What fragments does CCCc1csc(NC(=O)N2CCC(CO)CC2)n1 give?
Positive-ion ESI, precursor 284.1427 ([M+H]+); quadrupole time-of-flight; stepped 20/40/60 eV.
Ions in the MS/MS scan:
major: 116.108 [C6H14NO+]	169.044 [C7H9N2OS+]	284.143 [C13H22N3O2S+] | moderate: 79.054 [C6H7+]	81.070 [C6H9+]	140.004 [C5H4N2OS+]	142.087 [C7H12NO2+]	171.040 | minor: 69.070 [C5H9+]	82.068	98.097 [C6H12N+]	99.081 [C6H11O+]	143.064 [C6H11N2S+]
Collision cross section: 171.4
